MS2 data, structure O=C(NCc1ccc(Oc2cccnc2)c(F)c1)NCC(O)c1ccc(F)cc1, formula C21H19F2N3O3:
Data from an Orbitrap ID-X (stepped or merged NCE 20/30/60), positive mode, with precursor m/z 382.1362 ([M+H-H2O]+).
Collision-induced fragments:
tall (above 30% of base peak): 138.0709 [C8H9FN+], 202.0659 [C12H9FNO+], 245.0720 [C13H10FN2O2+]
medium (5-30%): 78.0335 [C5H4N+], 79.0413 [C5H5N+], 91.0539 [C7H7+], 96.0441 [C5H6NO+], 118.0648 [C8H8N+], 121.0445 [C8H6F+], 174.0713 [C11H9FN+], 198.0910
short (below 5%): 51.0227, 117.0572 [C8H7N+], 125.0394 [C7H6FO+], 154.0647 [C11H8N+], 182.0598 [C12H8NO+], 214.0863, 382.1366 [C21H18F2N3O2+]
